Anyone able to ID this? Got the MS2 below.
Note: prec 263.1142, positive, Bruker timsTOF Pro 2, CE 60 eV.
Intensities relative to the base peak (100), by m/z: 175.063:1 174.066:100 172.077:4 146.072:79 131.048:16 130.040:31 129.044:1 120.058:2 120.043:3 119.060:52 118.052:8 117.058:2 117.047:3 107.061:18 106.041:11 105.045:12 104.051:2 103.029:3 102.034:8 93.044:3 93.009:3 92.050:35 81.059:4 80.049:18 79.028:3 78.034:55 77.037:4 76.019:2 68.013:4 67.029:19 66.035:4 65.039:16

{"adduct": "[M+H]+", "formula": "C12H14N4O3", "name": "methyl 2-({5,7-dimethylpyrazolo[1,5-a]pyrimidin-3-yl}formamido)acetate", "smiles": "COC(=O)CNC(=O)c1cnn2c(C)cc(C)nc12"}
